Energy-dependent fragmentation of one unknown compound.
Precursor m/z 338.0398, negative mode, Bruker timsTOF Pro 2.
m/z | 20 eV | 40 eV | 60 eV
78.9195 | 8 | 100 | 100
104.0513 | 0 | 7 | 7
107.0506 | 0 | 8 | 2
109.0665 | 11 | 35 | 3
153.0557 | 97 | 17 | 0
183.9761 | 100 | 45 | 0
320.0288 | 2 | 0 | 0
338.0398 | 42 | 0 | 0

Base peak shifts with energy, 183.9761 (C7H7BrN-) first, then 78.9195 (Br-) at the top of the ramp.
1. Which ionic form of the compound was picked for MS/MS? [M-H]-
2. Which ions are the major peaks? 183.9761 C7H7BrN-; 153.0557 C8H9O3-; 109.0665 C7H9O-; 78.9195 Br-
3. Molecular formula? C15H18BrNO3
4. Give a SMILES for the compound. Cc1ccc(NC(=O)CC2(C(=O)O)CCCC2)c(Br)c1
5. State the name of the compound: 1-{[(2-bromo-4-methylphenyl)carbamoyl]methyl}cyclopentane-1-carboxylic acid
